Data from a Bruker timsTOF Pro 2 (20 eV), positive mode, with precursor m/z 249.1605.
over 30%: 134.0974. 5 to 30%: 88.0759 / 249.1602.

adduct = [M+H]+
formula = C14H20N2O2
rdbe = 6
smiles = Cc1ccc(NCC(=O)N2CCOCC2)cc1C
